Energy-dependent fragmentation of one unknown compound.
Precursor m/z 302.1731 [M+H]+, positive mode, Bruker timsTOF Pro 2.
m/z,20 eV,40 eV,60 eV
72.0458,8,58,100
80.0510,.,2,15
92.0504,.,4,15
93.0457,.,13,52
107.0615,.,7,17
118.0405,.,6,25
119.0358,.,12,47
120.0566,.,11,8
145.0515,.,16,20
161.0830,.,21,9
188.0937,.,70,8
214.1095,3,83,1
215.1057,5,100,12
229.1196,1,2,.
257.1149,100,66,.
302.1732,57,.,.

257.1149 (C12H13N6O+) dominates at low energy and 72.0458 (C3H6NO+) at high energy.
Based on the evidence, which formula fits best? C14H19N7O. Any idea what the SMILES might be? CN(C)C(=O)N1CCN(c2cncc(-n3cccn3)n2)CC1.
